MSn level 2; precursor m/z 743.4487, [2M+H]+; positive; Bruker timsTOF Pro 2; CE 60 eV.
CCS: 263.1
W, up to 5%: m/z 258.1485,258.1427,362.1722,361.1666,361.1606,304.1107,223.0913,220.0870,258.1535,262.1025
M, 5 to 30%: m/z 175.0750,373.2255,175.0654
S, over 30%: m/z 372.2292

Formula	C21H29N3O3
Smiles	CCN1CCN(C2CCN(C(=O)c3cccc(C4CCOC4)c3)CC2)C1=O
